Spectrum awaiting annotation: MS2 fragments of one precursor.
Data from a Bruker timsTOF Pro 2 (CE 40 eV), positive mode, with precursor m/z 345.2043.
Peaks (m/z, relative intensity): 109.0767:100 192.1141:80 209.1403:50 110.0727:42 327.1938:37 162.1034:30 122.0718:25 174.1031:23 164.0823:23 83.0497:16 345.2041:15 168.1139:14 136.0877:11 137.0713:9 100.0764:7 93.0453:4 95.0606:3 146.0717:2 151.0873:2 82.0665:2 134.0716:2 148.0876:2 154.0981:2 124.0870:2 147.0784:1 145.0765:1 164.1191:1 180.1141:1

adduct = [M+H]+
formula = C17H24N6O2
name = 2-(1,3-dimethyl-1H-pyrazol-4-yl)-N-[(3S,4S)-3-[(2-methylpyrimidin-4-yl)amino]oxan-4-yl]acetamide
smiles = Cc1nccc(NC2COCCC2NC(=O)Cc2cn(C)nc2C)n1
